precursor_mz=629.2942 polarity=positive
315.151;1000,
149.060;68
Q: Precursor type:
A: [2M+H]+
Q: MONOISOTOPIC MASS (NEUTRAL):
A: 314.1431
Q: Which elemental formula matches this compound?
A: C18H19FN2O2
Q: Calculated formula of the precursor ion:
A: C36H39F2N4O4+
Q: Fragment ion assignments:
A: 149.060 C9H9O2+
Q: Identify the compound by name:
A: N-(5-fluoro-1,2,3,4-tetrahydroisoquinolin-6-yl)-2-(methoxymethyl)benzamide
Q: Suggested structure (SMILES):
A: COCc1ccccc1C(=O)Nc1ccc2c(c1F)CCNC2
Q: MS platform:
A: Bruker timsTOF Pro 2
Q: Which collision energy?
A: 20 eV
Q: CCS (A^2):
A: 248.7
